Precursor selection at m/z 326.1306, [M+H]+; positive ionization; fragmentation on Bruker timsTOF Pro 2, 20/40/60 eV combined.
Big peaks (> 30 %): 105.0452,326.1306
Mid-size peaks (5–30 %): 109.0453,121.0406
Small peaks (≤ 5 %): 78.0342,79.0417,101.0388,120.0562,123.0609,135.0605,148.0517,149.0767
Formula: C18H16FN3O2
Fragments: 149.0767 C10H10F+; 109.0453 C7H6F+; 105.0452 C6H5N2+; 78.0342 C5H4N+
Diagnostic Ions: 109.0453 = fluorobenzyl
Smiles: Fc1ccc(C2(c3nc(-c4cccnc4)no3)CCOCC2)cc1
